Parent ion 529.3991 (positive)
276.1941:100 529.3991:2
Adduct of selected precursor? [2M+Na]+. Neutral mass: 253.2042. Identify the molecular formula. C15H27NO2. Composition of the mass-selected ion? C30H54N2NaO4+. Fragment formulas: 276.1941 C15H27NNaO2+. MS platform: Bruker timsTOF Pro 2. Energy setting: 20/40/60 eV combined. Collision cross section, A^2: 251.8.
